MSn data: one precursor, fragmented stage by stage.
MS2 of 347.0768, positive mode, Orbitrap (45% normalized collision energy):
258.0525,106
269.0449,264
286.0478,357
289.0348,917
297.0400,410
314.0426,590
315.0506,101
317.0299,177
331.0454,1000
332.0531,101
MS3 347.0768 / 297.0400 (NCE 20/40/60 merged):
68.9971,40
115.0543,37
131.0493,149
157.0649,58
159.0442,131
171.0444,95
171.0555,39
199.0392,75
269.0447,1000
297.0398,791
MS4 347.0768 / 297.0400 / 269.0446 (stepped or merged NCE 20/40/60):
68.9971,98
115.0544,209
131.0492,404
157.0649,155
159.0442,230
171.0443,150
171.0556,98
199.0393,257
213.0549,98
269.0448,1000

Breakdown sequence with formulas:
C17H15O8+, minus CH6O2 gives C16H9O6+, minus CO gives C15H9O5+
{"adduct": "[M+H]+", "formula": "C17H14O8", "smiles": "c1(-c2ccc(O)c(O)c2)oc2cc(O)c(OC)c(O)c2c(=O)c1OC", "name": "Axillarin"}
